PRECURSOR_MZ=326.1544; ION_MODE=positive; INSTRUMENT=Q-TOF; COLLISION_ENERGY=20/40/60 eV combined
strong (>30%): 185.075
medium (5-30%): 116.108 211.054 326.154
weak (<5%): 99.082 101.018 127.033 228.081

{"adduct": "[M+H]+", "formula": "C15H23N3O3S", "precursor_ion": "C15H24N3O3S+", "name": "1-(3-methyloxan-3-yl)-3-[5-(oxan-4-yl)-1,3-thiazol-2-yl]urea", "smiles": "CC1(NC(=O)Nc2ncc(C3CCOCC3)s2)CCCOC1"}
